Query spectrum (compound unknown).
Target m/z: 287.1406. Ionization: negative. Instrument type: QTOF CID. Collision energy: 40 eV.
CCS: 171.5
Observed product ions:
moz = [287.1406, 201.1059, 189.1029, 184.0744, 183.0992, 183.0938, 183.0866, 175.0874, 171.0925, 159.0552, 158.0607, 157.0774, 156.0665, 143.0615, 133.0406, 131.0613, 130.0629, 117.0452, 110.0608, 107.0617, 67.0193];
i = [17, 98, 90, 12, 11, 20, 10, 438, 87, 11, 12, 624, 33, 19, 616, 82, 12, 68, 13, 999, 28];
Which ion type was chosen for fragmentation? [M-H]-. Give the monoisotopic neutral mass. 288.1474. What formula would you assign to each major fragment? 157.0774 C10H9N2-; 133.0406 C7H5N2O-; 107.0617 C6H7N2-. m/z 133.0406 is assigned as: C7H5N2O-. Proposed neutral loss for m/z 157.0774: C6H10O3. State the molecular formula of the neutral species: C16H20N2O3. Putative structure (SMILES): CC1CC(=O)Nc2ccccc2N1C(=O)C1CCCOC1.
